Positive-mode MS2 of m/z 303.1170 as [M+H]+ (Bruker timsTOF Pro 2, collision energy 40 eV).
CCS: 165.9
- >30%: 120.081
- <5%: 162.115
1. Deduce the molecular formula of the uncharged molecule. C16H18N2O2S
2. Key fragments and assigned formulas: 162.115 C10H14N2+; 120.081 C8H10N+
3. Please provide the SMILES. c1cccc(S(=O)(=O)N2CCN(c3ccccc3)CC2)c1
